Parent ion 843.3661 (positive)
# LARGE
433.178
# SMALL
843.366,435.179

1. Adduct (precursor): [2M+Na]+
2. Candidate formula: C20H30N2O5S
3. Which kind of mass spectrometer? Bruker timsTOF Pro 2
4. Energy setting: stepped 20/40/60 eV
5. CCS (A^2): 286.0
